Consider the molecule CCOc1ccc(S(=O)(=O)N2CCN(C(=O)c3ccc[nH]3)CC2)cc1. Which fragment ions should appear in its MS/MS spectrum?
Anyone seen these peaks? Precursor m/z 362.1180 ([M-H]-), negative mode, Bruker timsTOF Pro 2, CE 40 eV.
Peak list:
BEGIN PEAKS
269.097: 100
200.039: 96
171.000: 65
184.007: 44
185.028: 36
107.038: 23
135.056: 22
155.989: 19
106.043: 5
108.021: 4
120.046: 3
77.965: 3
END PEAKS
CCS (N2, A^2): 177.2
